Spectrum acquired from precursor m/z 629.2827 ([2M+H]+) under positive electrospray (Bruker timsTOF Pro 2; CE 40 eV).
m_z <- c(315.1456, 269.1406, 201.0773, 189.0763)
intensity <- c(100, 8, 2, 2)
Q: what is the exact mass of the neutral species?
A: 314.1379
Q: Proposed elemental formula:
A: C16H18N4O3
Q: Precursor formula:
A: C32H37N8O6+
Q: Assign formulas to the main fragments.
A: 315.1456 C16H19N4O3+; 269.1406 C15H17N4O+
Q: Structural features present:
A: carboxylic acid; amide; benzene ring; piperidine
Q: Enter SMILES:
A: CC1(C(=O)O)CCN(C(=O)c2ncn(-c3ccccc3)n2)CC1
